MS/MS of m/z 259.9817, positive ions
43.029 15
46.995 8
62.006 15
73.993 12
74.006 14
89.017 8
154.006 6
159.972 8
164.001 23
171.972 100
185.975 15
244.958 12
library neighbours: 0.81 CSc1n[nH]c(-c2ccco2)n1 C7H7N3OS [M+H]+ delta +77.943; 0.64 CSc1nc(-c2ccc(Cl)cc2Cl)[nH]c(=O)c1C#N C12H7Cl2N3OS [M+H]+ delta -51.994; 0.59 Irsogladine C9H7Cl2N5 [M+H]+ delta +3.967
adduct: [M+H]+
candidate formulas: C7H5F4NOS2 (-1.7 ppm), C6H8Cl2FN3OS (-1.9 ppm), C9H7Cl2N3S (+2.5 ppm); 10 CHNOPSFCl formulas within 5 ppm
formula: C9H7Cl2N3S
neutral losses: CH3 (a methyl radical) to 244.958
smiles: CSc1n[nH]c(-c2ccc(Cl)cc2Cl)n1
instrument: Orbitrap ID-X
collision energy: NCE 60
